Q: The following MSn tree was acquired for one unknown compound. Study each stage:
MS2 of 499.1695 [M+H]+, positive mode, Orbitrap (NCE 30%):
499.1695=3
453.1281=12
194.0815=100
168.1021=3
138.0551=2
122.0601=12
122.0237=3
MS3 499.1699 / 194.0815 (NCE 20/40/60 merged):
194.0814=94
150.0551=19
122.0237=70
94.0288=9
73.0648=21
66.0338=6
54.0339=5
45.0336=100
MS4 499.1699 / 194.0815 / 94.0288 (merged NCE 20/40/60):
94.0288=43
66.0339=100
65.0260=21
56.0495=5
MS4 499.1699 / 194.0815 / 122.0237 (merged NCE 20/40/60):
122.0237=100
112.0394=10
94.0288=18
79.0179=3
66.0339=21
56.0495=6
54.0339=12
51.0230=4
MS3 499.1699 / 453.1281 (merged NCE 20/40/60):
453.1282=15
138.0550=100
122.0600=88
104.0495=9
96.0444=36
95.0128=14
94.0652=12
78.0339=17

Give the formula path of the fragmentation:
C24H22F3N6O3+, minus C14H10F3N5 gives C10H12NO3+, minus C5H8O2 gives C5H4NO+
C24H22F3N6O3+, minus C14H10F3N5 gives C10H12NO3+, minus C4H8O gives C6H4NO2+
C24H22F3N6O3+, minus C2H6O gives C22H16F3N6O2+
FORMULA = C24H21F3N6O3
SMILES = CCOCCn1cc(C(=O)Nc2ccc(-n3nc(-c4cccnc4)cc3C(F)(F)F)cn2)ccc1=O
